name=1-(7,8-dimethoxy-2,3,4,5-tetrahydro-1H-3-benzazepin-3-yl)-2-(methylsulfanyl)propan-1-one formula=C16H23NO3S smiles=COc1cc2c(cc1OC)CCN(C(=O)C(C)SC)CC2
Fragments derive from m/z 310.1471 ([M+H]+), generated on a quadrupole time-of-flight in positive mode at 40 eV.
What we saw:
[208.1335, 68]
[191.1074, 12]
[179.1072, 100]
[176.1067, 24]
[176.0841, 9]
[175.0989, 13]
[164.0836, 54]
[160.0852, 17]
[75.0259, 62]
CCS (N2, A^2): 167.3
